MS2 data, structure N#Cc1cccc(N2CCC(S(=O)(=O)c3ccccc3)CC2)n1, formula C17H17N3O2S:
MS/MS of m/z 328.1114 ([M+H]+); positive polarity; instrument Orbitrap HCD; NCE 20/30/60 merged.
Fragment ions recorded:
55.054 51
67.054 28
105.044 20
121.039 55
132.055 999
144.055 27
148.050 20
158.071 150
186.102 604
328.111 691
